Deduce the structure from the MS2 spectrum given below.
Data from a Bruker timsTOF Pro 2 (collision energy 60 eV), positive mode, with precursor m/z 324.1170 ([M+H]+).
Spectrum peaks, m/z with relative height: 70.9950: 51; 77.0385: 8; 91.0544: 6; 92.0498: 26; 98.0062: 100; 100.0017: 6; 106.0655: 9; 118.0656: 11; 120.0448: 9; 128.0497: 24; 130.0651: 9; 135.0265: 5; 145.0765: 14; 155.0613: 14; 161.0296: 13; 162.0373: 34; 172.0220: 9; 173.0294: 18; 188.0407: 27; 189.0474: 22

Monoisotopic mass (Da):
323.1092
PRECURSOR_FORMULA:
C18H18N3OS+
Fragment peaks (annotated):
188.0407 C10H8N2S+; 98.0062 C4H4NS+; 92.0498 C6H6N+
Formula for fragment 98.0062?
C4H4NS+
Loss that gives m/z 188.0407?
C8H10NO
Which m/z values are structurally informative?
77.0385 = phenyl
Neutral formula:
C18H17N3OS
Ring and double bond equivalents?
12
Substructures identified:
amide, aniline nitrogen, benzene ring, thiazole
Annotation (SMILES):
CN(C(=O)c1cccc(NCc2cscn2)c1)c1ccccc1
